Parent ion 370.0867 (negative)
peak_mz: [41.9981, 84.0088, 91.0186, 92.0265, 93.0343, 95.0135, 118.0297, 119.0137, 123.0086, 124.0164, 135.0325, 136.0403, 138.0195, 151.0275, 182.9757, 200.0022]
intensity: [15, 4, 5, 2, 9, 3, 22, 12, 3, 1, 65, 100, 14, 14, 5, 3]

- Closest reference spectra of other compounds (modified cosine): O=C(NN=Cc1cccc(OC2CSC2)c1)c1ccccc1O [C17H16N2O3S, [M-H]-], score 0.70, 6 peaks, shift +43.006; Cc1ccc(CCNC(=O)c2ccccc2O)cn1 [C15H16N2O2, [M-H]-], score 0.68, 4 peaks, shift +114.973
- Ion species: [M-H]-
- Which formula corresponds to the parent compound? C18H17N3O4S
- What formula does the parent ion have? C18H16N3O4S-
- Structure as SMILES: NC(=O)c1cc(S(=O)(=O)Nc2ccc3cc(C4CC4)[nH]c3c2)ccc1O
- Identify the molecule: CD73-IN-1
- MS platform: Orbitrap ID-X
- CE: NCE 60
